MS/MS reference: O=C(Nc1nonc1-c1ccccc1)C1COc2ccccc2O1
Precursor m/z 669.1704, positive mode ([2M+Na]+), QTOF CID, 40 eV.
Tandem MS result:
(227.0431,13)
(346.0807,100) (C17H13N3NaO4+)
